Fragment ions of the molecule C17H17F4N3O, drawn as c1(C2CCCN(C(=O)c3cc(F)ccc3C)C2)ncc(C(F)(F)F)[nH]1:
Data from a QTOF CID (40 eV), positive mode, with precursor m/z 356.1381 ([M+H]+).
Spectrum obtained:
   Product m/z              I     assignment
       137.040           1.00        C8H6FO+
       109.045           0.30         C7H6F+
        83.029           0.02
CCS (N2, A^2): 176.3
